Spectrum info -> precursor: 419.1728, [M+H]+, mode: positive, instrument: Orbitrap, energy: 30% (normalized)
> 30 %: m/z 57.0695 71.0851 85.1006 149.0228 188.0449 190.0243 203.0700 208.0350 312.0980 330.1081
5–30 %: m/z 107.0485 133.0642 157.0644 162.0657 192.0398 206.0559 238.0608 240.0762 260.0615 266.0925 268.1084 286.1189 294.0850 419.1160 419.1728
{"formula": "C23H22N4O4", "smiles": "CCOc1ccccc1C1C=C(C(=O)O)Nc2c(C(=O)Nc3cccc(C)c3)cnn21"}
